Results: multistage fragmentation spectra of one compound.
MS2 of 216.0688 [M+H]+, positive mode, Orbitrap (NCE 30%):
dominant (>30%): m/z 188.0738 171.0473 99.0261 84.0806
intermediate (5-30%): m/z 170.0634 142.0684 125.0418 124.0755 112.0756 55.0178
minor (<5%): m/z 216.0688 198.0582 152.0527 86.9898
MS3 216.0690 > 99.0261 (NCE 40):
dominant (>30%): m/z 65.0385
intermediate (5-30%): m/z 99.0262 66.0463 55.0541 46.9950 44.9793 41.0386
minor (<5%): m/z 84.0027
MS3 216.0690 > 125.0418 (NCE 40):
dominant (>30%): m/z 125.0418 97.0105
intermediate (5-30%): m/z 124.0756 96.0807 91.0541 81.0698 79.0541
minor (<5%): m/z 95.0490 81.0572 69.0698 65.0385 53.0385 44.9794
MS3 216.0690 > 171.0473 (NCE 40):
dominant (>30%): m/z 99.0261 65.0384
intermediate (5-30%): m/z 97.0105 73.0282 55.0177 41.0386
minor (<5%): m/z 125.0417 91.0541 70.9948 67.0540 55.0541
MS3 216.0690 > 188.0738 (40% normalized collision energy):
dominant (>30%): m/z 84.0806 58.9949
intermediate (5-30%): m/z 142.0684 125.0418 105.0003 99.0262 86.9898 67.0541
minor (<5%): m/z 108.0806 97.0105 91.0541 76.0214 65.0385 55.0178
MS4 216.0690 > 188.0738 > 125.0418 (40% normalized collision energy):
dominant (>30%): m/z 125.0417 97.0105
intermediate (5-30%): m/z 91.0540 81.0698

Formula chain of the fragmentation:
C9H14NO3S+ -(C4H7NO3)-> C5H7S+
C9H14NO3S+ -(C2H5NO3)-> C7H9S+
C9H14NO3S+ -(CH3NO)-> C8H11O2S+
C9H14NO3S+ -(CO)-> C8H14NO2S+ -(CH5NO2)-> C7H9S+
Empirical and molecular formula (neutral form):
C9H13NO3S
Proposed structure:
O=C(O)C1CSC2(CCCC2)C(=O)N1
Putative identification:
(8S)-10-OXO-6-THIA-9-AZASPIRO[4.5]DECANE-8-CARBOXYLIC ACID
